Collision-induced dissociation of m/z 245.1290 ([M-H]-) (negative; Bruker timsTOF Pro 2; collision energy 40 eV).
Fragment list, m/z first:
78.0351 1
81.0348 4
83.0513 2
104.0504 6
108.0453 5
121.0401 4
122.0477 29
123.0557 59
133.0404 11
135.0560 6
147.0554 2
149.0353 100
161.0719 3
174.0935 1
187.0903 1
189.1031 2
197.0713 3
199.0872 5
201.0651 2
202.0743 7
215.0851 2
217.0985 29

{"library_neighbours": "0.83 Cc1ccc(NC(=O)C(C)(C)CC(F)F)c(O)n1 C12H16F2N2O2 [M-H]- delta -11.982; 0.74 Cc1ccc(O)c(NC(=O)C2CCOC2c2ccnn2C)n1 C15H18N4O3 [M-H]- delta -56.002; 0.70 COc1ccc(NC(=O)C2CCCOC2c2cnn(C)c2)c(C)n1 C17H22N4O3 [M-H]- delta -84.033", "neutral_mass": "246.1368", "candidate_formulas": "C14H18N2O2 (-2.2 ppm), C9H18F4N2O (+3.0 ppm), C12H17F3N2 (+7.7 ppm); 10 CHNOPSFCl formulas within 10 ppm", "formula": "C14H18N2O2", "neutral_losses": "C2H4 (ethylene) to 217.0985", "groups": "amide; pyridine", "smiles": "C1CCC1(CC=C)C(=O)Nc1ccc(C)nc1O", "name": "N-(2-hydroxy-6-methylpyridin-3-yl)-1-(prop-2-en-1-yl)cyclobutane-1-carboxamide"}
